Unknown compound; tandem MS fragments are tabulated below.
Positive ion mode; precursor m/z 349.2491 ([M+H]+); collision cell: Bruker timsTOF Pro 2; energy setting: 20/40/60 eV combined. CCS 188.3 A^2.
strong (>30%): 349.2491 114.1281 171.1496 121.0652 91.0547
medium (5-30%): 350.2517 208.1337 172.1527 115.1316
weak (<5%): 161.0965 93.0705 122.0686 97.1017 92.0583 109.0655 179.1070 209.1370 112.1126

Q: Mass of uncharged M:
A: 348.2413
Q: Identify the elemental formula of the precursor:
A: C20H33N2O3+
Q: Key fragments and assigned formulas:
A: 208.1337 C12H18NO2+; 171.1496 C9H19N2O+; 121.0652 C8H9O+; 114.1281 C7H16N+; 91.0547 C7H7+
Q: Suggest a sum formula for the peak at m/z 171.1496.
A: C9H19N2O+
Q: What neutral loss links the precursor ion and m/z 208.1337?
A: C8H15NO
Q: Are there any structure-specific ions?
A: 91.0547 = benzyl/tropylium
Q: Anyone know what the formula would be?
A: C20H32N2O3
Q: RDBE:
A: 6
Q: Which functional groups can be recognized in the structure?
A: amide; alcohol; methoxy; secondary amine; benzene ring; piperidine
Q: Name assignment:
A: 1-(2,6-dimethylpiperidin-1-yl)-2-{[1-hydroxy-3-(2-methoxyphenyl)-2-methylpropan-2-yl]amino}ethan-1-one
Q: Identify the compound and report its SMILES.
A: COc1ccccc1CC(C)(CO)NCC(=O)N1C(C)CCCC1C
